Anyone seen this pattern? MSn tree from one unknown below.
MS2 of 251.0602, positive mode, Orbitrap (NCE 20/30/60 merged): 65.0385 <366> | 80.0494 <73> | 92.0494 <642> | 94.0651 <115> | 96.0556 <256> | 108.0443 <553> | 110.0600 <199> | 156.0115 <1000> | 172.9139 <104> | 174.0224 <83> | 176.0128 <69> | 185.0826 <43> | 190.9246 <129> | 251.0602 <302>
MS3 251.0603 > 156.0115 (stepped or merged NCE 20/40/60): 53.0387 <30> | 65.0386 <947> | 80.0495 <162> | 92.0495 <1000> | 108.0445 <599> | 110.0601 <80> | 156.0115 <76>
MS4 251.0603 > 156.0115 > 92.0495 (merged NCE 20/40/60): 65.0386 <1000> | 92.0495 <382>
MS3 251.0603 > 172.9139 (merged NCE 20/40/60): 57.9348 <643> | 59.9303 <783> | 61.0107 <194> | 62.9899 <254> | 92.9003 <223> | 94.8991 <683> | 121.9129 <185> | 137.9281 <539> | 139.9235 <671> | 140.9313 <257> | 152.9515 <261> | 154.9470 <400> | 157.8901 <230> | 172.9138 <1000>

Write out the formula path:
C10H11N4O2S+ -(C4H5N3)-> C6H6NO2S+ -(O2S)-> C6H6N+
Q: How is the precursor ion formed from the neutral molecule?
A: [M+H]+
Q: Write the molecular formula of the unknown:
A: C10H10N4O2S
Q: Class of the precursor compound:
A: Benzenesulfonamides
Q: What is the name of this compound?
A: sulfadiazine
Q: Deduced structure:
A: c1cc(N)ccc1S(=O)(=O)Nc1ncccn1
